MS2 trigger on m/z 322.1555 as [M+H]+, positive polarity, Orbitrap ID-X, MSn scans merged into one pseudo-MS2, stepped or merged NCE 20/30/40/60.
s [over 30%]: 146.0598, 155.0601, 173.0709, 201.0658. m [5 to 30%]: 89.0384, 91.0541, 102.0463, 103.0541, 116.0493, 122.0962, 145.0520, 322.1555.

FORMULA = C19H19N3O2
SMILES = Cc1ccc(NC(=O)Cc2nn(C)c(=O)c3ccccc23)c(C)c1
